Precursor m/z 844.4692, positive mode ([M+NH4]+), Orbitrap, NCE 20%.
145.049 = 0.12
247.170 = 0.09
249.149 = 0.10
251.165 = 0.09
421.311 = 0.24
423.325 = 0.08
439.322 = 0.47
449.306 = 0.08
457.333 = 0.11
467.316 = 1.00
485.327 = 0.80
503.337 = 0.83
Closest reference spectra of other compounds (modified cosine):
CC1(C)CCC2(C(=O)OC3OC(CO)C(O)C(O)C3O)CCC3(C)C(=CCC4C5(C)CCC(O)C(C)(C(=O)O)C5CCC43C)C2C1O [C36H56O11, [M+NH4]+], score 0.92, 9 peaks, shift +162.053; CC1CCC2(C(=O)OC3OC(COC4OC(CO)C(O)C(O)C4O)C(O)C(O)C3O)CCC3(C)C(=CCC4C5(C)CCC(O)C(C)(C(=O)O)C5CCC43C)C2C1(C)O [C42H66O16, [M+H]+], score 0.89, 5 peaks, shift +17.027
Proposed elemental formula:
C42H66O16
Key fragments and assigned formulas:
503.337 C30H47O6+, 485.327 C30H45O5+, 467.316 C30H43O4+
Calc. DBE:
10
Class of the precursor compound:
Triterpenoids
Write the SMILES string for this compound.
CC1(C)CCC2(C(=O)OC3OC(COC4OC(CO)C(O)C(O)C4O)C(O)C(O)C3O)CCC3(C)C(=CCC4C5(C)CCC(O)C(C)(C(=O)O)C5CCC43C)C2C1O
